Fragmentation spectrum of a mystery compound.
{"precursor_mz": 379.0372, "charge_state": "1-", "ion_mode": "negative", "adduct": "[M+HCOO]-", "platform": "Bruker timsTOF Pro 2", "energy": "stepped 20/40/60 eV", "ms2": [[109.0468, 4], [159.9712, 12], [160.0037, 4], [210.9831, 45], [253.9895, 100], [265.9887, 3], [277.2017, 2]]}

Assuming [M+HCOO]-, subtracting the adduct gives 379.0372 - 44.9982 = 334.0390 Da for the neutral.
formula_candidates=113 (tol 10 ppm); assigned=C15H12Cl2N4O; error=+0.5 ppm; rdbe=11
The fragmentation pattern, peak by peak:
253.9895 C10H6Cl2N3O-, loss of C6H7NO2
210.9831 C9H5Cl2N2-, loss of C7H8N2O3
Substructures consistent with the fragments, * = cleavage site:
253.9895 *NC(=O)c1cn(-c2ccc(Cl)c(Cl)c2)cn1
210.9831 *c1cn(-c2ccc(Cl)c(Cl)c2)cn1
The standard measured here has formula C15H12Cl2N4O and structure O=C(NCc1ccc[nH]1)c1cn(-c2ccc(Cl)c(Cl)c2)cn1.
Alternative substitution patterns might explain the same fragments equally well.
